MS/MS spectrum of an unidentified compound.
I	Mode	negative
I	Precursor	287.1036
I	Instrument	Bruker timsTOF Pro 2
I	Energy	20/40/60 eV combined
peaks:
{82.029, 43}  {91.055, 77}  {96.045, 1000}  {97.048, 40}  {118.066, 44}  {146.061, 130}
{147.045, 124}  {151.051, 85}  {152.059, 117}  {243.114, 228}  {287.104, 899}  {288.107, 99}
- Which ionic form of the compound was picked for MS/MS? [M-H]-
- Give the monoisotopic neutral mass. 288.1110
- Best-fit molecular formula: C15H16N2O4
- Total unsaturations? 9
- What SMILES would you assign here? Cc1nc(C)c(C(=O)NC(Cc2ccccc2)C(=O)O)o1
- Identify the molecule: (2R)-2-[(2,4-dimethyl-1,3-oxazol-5-yl)formamido]-3-phenylpropanoic acid
